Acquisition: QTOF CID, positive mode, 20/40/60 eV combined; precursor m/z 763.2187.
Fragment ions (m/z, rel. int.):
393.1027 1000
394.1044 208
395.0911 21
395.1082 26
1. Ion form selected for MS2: [2M+Na]+
2. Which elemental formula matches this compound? C15H22N4O3S2
